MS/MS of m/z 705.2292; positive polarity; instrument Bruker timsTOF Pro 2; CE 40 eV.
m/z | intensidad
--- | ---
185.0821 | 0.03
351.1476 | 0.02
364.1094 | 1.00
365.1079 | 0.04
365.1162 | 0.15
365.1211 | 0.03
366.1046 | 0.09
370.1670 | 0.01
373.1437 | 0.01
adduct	[2M+Na]+
neutral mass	341.1198
formula	C18H19N3O2S
rdbe	11
